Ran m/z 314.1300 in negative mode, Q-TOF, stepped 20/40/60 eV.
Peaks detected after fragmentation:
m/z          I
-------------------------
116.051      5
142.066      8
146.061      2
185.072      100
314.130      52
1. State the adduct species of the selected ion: [M-H]-
2. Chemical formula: C20H17N3O
3. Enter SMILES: c12ccccc1cc(CNC(=O)c1c(C)ccc3cnccc13)[nH]2
